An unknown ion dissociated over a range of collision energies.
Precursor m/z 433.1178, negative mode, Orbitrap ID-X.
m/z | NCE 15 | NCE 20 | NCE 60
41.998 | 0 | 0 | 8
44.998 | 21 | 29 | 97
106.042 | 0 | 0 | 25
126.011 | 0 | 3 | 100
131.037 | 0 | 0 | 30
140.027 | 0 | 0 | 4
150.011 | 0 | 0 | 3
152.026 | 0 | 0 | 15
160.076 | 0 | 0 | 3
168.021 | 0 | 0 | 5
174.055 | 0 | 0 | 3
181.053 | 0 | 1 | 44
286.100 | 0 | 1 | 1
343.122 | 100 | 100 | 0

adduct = [M+HCOO]-
fragments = 343.122 C19H20ClN2O2-, 181.053 C9H10ClN2-, 44.998 CHO2-
formula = C20H21ClN2O4
smiles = CCOc1ccc(CC(=O)NCC2CN(c3ccc(Cl)cc3)C(=O)O2)cc1
